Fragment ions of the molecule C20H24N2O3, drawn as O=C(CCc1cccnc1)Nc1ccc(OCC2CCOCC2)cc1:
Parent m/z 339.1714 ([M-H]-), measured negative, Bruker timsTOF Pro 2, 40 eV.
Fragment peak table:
M/Z = 106.031,107.038,134.025,196.077,240.090
Relative intensity = 4,5,100,87,23
CCS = 198.4
